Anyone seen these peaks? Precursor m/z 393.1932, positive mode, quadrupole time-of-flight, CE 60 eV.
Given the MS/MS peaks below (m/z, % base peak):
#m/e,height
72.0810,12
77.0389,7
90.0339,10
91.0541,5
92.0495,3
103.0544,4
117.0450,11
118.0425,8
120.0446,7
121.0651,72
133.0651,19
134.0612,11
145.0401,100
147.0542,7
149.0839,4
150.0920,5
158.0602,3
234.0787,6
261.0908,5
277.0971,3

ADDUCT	[M+H]+
FORMULA	C22H24N4O3
SMILES	N1(C(CNC(=O)c2nc3ccccc3c(=O)[nH]2)c2ccc(OC)cc2)CCCC1
NAME	N-[2-(4-methoxyphenyl)-2-(pyrrolidin-1-yl)ethyl]-4-oxo-3,4-dihydroquinazoline-2-carboxamide
